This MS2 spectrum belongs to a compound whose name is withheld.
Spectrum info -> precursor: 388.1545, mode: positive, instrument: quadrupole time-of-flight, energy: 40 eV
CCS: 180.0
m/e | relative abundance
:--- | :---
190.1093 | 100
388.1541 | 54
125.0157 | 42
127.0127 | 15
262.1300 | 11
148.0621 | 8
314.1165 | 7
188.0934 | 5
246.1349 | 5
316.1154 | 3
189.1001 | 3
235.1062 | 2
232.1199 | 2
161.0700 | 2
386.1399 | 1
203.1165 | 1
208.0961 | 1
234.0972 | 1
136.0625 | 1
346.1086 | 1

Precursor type [M+H]+; M(neutral) = 388.1545 - 1.0073 = 387.1472 Da.
Taking C19H22ClN5O2 from the 98 candidates at 10 ppm (+2.6 ppm error, RDBE 11).
Proposed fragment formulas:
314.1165 C16H17ClN5+, loss of C3H6O2
262.1300 C12H16N5O2+, loss of C7H7Cl
190.1093 C9H12N5+, loss of C10H11ClO2
148.0621 C6H6N5+, loss of C13H17ClO2
125.0157 C7H6Cl+, loss of C12H17N5O2; chlorobenzyl
Substructure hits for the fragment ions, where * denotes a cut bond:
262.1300 *OCC(O)Cn1cnc2c(N3CCCC3)ncnc21
190.1093 *n1cnc2c(N3CCCC3)ncnc21
125.0157 *Cc1ccccc1Cl
Matched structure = 1-[(2-chlorophenyl)methoxy]-3-[6-(pyrrolidin-1-yl)-9H-purin-9-yl]propan-2-ol, C19H22ClN5O2, OC(COCc1ccccc1Cl)Cn1cnc2c(N3CCCC3)ncnc21
